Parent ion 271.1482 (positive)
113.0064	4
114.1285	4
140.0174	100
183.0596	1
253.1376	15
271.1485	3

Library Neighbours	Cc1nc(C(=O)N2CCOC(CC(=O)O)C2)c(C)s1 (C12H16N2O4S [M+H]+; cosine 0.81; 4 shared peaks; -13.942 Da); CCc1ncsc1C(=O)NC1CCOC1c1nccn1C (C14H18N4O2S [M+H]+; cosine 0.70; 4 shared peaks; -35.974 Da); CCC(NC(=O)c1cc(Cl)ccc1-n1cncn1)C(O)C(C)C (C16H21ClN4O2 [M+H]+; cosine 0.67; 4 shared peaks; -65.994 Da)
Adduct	[M+H]+
Neutral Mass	270.1402
Candidate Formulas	C21H18 (+0.3 ppm), C13H22N2O2S (+2.7 ppm), C15H20F2O2 (-8.2 ppm), C15H23ClO2 (+8.4 ppm), C14H23O3P (+9.0 ppm); 16 CHNOPSFCl formulas within 10 ppm
Formula	C13H22N2O2S
Precursor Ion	C13H23N2O2S+
Neutral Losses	H2O (water) to 253.1376
Smiles	CC(C)C(NCc1cc(C(N)=O)cs1)C(C)(C)O
Instrument	Bruker timsTOF Pro 2
Collision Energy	20 eV
Ccs	167.5
